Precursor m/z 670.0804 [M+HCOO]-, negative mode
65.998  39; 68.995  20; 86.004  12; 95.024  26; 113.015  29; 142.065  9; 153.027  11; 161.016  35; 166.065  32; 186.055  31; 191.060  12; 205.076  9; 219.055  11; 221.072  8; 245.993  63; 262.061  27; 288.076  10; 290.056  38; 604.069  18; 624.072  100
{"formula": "C26H17ClF9N3O3", "fragments": "624.072 C26H16ClF9N3O3-, 95.024 C4H3N2O-, 86.004 C3HFNO-, 68.995 CF3-, 65.998 C3NO-", "neutral_losses": "CH2O2 (formic acid from the adduct) to 624.072", "rdbe": "15", "smiles": "O=C(CNC(=O)c1ccc(C2=NOC(c3cc(Cl)cc(C(F)(F)F)c3)(C(F)(F)F)C2)c2ccccc12)NCC(F)(F)F", "name": "Afoxolaner", "instrument": "Orbitrap ID-X", "collision_energy": "merged NCE 15/20/60"}
